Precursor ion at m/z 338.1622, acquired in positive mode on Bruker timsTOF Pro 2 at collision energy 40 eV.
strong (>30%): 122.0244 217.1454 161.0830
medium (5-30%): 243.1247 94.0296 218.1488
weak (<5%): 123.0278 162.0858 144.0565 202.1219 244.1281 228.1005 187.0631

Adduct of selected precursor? [M+H]+. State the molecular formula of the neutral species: C18H19N5O2. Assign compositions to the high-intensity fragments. 243.1247 C13H15N4O+, 217.1454 C12H17N4+, 161.0830 C8H9N4+, 122.0244 C6H4NO2+, 94.0296 C5H4NO+. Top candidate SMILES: CC(C)(C)c1cc(NC(=O)c2ccc(O)nc2)n(-c2ccccn2)n1.
